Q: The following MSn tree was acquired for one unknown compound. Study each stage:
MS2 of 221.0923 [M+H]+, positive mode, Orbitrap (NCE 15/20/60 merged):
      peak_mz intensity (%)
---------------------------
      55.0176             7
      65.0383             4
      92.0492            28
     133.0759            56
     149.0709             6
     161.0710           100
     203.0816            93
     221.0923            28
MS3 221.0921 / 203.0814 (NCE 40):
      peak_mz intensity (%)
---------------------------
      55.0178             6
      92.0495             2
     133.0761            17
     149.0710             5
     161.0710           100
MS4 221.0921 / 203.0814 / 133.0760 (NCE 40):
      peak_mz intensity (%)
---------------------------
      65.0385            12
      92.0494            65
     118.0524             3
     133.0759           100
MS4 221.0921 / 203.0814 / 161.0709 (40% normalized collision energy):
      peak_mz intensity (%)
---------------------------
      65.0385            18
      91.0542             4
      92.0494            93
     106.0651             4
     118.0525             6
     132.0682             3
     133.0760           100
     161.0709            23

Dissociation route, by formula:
C11H13N2O3+, minus H2O gives C11H11N2O2+, minus C3H2O2 gives C8H9N2+
C11H13N2O3+, minus H2O gives C11H11N2O2+, minus C2H2O gives C9H9N2O+
Q: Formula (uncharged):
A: C11H12N2O3
Q: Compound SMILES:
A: c1ccc2c(c1)n(C)c(=O)n2CCC(=O)O
